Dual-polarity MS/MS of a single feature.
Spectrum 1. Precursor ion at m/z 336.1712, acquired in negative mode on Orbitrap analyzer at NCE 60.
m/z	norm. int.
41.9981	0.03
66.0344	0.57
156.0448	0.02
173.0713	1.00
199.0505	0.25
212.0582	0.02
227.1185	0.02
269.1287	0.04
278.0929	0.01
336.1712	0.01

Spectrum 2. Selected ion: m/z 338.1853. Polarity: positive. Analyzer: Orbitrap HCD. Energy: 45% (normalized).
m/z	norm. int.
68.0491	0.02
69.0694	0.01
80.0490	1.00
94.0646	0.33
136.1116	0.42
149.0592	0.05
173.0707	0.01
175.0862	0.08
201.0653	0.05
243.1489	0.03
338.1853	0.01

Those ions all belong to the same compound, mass 337.1785 from 336.1712 as [M-H]-, 337.1780 from 338.1853 as [M+H]+.
FORMULA: C20H23N3O2
FRAGMENTS: from the [M+H]+ precursor, 201.0653 C11H9N2O2+, 175.0862 C10H11N2O+, 136.1116 C9H14N+, 94.0646 C6H8N+, 80.0490 C5H6N+
SMILES: Cc1cc(=O)[nH]c2cc(NC(=O)C(CC(C)C)n3cccc3)ccc12
